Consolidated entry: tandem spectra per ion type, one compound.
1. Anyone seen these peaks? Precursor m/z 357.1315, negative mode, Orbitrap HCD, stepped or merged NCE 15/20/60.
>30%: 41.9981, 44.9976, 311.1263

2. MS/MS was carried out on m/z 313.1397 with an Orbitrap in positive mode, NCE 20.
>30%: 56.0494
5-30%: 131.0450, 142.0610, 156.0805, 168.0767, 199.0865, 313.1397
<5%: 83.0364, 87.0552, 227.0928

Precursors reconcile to 312.1333 from 357.1315 as [M+HCOO]-; 312.1324 from 313.1397 as [M+H]+.
Q: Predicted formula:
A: C15H16N6O2
Q: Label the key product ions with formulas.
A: from the [M+H]+ precursor, 227.0928 C12H11N4O+, 168.0767 C7H10N3O2+, 142.0610 C5H8N3O2+, 83.0364 C4H5NO+, 56.0494 C3H6N+
Q: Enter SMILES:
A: O=C1NCCN1C(=O)N1CC(n2cc(-c3ccccc3)nn2)C1
